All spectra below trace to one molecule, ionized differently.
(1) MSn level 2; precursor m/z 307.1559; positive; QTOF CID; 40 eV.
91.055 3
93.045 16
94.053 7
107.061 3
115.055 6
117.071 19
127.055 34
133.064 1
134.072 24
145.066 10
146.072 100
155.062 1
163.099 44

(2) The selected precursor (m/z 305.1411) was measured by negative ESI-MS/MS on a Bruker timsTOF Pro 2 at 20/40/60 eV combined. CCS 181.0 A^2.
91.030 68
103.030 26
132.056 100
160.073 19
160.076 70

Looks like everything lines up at 306.1486 from 307.1559 as [M+H]+, 306.1484 from 305.1411 as [M-H]- neutral.
FORMULA: C18H18N4O
FRAGMENTS: from the [M-H]- precursor, 160.076 C10H10NO-; 132.056 C7H6N3-; 103.030 C6H3N2-
SMILES: O=C(NCCc1nnc2ccccn12)C1CC1c1ccccc1
